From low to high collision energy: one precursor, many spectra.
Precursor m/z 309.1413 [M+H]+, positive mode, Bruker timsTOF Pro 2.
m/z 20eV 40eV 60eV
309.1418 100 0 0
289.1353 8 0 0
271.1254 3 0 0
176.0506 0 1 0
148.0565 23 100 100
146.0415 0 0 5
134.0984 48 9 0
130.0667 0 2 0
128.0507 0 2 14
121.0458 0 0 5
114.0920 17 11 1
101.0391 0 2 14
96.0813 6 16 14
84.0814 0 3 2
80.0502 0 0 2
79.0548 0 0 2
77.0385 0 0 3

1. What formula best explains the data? C16H18F2N2O2
2. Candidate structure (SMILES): O=C(Cc1c[nH]c2cc(F)ccc12)N1CCCC(F)(CO)C1
3. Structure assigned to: 2-(6-fluoro-1H-indol-3-yl)-1-[3-fluoro-3-(hydroxymethyl)piperidin-1-yl]ethan-1-one
